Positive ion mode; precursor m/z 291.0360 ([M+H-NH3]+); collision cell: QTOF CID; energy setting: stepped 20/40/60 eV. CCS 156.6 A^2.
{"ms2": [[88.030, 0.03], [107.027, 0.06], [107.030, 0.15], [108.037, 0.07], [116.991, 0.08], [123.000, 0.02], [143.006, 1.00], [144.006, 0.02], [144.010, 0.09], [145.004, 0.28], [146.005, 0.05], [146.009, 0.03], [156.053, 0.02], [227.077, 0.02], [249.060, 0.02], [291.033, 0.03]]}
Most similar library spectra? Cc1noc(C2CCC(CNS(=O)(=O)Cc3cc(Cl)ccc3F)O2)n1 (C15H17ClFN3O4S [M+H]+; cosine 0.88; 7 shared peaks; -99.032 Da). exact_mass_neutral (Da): 307.0558. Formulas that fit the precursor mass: C11H15ClFN3O2S (-1.6 ppm), C14H14ClN3OS (+2.2 ppm), C11H12ClF6N (-3.2 ppm), C19H11ClFN (-3.7 ppm), C13H19Cl2NOS (-3.8 ppm); 67 CHNOPSFCl formulas within 10 ppm. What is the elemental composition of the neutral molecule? C11H15ClFN3O2S. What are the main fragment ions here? 143.006 C7H5ClF+; 108.037 C7H5F+; 107.030 C7H4F+; 107.027 C2H7N2OS+. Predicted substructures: tertiary amine; sulfonamide; benzene ring; piperazine; aryl fluoride; aryl chloride. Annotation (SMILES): NS(=O)(=O)N1CCN(Cc2ccc(Cl)c(F)c2)CC1. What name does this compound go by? 4-[(4-chloro-3-fluorophenyl)methyl]piperazine-1-sulfonamide.
